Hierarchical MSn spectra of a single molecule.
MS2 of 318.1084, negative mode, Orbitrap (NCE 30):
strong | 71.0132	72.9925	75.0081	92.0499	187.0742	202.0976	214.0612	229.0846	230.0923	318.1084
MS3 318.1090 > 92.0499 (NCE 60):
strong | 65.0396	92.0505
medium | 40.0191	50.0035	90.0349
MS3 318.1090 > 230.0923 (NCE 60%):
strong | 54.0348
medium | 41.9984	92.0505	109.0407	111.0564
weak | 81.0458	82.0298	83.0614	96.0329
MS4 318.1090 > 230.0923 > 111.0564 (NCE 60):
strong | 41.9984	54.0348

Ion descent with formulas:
C15H16N3O5- -(C3H4O3)-> C12H12N3O2- -(C7H5NO)-> C5H7N2O-
adduct	[M-H]-
formula	C15H17N3O5
smiles	Cc1c(NC(=O)COCC(=O)O)c(=O)n(-c2ccccc2)n1C
